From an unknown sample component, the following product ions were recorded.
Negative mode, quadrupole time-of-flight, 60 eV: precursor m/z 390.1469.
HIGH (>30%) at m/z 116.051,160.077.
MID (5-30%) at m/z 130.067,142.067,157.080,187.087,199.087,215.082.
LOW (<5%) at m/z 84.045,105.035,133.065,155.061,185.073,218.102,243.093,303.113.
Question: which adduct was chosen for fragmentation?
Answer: [M-H]-
Question: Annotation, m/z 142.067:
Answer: C10H8N-
Question: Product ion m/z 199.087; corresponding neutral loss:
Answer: C10H9NO3
Question: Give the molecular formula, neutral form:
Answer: C22H21N3O4
Question: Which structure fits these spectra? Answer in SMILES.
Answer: O=C(NC(Cc1c[nH]c2ccccc12)C(=O)O)c1ccc(N2CCCC2=O)cc1
